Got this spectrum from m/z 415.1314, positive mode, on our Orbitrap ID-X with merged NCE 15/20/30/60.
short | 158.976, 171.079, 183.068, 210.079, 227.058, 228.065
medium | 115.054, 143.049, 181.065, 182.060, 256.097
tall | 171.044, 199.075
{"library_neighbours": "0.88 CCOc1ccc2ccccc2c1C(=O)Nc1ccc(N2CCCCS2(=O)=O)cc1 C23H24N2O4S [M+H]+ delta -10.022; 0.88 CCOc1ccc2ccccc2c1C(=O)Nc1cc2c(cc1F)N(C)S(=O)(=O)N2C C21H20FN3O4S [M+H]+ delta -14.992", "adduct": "[M+H]+", "formula": "C21H22N2O5S", "fragments": "256.097 C15H14NO3+, 199.075 C13H11O2+, 171.044 C11H7O2+", "smiles": "c1ccc2ccc(OCC)c(C(=O)NC3C(=O)N4C3SC(C)(C)C4C(=O)O)c2c1", "name": "nafcillin"}
